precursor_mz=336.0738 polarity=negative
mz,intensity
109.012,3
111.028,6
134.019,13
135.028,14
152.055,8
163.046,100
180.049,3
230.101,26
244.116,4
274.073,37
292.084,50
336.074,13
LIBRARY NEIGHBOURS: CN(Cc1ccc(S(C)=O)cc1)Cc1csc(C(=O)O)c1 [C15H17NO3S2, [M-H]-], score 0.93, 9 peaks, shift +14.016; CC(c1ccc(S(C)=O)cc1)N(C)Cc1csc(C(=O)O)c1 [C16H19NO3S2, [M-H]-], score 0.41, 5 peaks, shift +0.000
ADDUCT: [M-H]-
NEUTRAL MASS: 337.0806
FORMULA: C16H19NO3S2
FRAGMENTS: 292.084 C15H18NOS2-, 274.073 C15H16NS2-, 230.101 C14H16NS-, 163.046 C9H9NS-, 135.028 C8H7S-
NEUTRAL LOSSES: CO2 (carbon dioxide) to 292.084
GROUPS: carboxylic acid, tertiary amine, benzene ring, thiophene
SMILES: Cc1sc(C(=O)O)cc1CN(C)Cc1ccc(S(C)=O)cc1
INSTRUMENT: Bruker timsTOF Pro 2
COLLISION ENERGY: 20 eV
CCS: 174.0
